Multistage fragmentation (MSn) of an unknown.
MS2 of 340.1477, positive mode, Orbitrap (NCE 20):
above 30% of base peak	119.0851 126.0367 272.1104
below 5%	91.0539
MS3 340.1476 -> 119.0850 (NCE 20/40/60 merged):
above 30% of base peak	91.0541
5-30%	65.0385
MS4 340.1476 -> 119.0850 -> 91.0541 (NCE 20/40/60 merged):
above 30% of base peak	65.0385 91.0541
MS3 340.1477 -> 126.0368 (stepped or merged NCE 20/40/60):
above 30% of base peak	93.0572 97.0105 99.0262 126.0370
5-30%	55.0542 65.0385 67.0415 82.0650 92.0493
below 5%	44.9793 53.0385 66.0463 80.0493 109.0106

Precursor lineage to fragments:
C19H22N3OS+ -(C10H11N3OS)-> C9H11+ -(C2H4)-> C7H7+
C19H22N3OS+ -(C13H14N2O)-> C6H8NS+
adduct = [M+H]+
formula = C19H21N3OS
smiles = CCC(C(=O)NCC(c1ccsc1)n1cccn1)c1ccccc1
